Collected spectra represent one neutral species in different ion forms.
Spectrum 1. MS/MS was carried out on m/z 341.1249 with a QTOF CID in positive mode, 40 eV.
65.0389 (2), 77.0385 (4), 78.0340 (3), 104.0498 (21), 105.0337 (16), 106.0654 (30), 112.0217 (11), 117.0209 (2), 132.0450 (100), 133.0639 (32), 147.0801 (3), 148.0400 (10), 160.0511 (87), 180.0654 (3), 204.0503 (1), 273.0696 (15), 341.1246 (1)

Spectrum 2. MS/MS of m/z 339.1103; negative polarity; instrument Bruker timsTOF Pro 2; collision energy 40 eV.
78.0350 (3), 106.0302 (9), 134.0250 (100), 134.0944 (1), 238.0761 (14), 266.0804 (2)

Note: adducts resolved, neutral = 340.1176 from 341.1249 as [M+H]+, 340.1176 from 339.1103 as [M-H]-.
Formula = C17H16N4O4
Fragments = from the [M+H]+ precursor, 160.0511 C8H6N3O+; 132.0450 C8H6NO+; 106.0654 C7H8N+; 105.0337 C7H5O+; 104.0498 C7H6N+
Smiles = COC(=O)COc1ccc(NC(=O)c2ccc3c(c2)nnn3C)cc1
